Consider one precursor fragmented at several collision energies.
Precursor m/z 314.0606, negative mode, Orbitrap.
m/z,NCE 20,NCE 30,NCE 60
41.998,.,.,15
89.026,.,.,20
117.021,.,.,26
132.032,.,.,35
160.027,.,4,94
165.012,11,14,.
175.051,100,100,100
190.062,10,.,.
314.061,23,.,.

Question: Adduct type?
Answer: [M-H]-
Question: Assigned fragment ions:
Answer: 190.062 C9H8N3O2-, 165.012 C7H5N2OS-, 117.021 C7H3NO-, 89.026 C6H3N-, 41.998 CNO-
Question: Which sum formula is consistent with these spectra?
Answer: C15H13N3O3S
Question: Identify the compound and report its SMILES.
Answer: COc1ccccc1C(=O)Nc1nnc(Cc2cccs2)o1
